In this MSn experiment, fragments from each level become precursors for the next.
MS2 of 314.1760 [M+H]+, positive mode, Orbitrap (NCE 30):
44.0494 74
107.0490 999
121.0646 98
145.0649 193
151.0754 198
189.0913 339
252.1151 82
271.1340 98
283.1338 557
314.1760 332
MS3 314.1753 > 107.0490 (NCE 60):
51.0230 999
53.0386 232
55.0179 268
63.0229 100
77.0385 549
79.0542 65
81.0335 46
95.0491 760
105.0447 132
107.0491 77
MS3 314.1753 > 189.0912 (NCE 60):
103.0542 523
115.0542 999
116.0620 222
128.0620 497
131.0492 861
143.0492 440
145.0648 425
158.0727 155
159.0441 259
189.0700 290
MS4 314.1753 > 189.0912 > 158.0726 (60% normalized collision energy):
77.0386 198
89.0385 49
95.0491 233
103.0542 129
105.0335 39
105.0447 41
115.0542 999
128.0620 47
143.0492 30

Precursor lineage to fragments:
C19H24NO3+ -(C12H17NO2)-> C7H7O+
C19H24NO3+ -(C7H11NO)-> C12H13O2+ -(CH3O)-> C11H10O+
{"formula": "C19H23NO3", "class": "Benzylisoquinolines", "smiles": "COc1cc2c(cc1OC)C(Cc1ccc(O)cc1)N(C)CC2", "name": "Armepavine"}
